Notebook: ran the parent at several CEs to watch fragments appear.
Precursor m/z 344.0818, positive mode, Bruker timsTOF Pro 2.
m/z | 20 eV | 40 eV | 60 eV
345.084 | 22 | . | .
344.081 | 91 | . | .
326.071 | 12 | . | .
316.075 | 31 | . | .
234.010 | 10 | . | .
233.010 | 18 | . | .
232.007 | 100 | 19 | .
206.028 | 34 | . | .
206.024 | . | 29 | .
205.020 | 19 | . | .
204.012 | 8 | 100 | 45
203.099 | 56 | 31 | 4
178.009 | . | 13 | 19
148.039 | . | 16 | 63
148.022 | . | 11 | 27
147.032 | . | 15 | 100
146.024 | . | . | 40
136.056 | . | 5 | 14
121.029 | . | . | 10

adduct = [M+H]+
fragments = 326.071 C15H12N5O2S+, 232.007 C11H6NO3S+, 206.028 C10H8NO2S+, 204.012 C10H6NO2S+, 148.022 C8H6NS+
formula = C15H13N5O3S
smiles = Cc1c(NC(=O)c2cnc(-c3ccc4c(c3)OCO4)s2)nnn1C
